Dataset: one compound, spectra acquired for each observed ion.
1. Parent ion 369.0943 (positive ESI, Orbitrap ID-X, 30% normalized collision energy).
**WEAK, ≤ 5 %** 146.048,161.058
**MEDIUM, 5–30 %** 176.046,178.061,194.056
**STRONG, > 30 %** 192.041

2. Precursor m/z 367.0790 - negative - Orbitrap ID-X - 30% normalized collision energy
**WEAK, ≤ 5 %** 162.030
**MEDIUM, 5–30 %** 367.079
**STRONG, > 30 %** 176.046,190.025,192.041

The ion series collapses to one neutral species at 368.0870 from 369.0943 as [M+H]+, 368.0863 from 367.0790 as [M-H]-.
1. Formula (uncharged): C16H12N6O5
2. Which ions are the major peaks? from the [M-H]- precursor, 192.041 C8H6N3O3-, 190.025 C8H4N3O3-, 176.046 C8H6N3O2-, 162.030 C7H4N3O2-
3. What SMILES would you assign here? [N+](=O)([O-])c1ccc2nc(COCc3nc4ccc([N+](=O)[O-])cc4[nH]3)[nH]c2c1
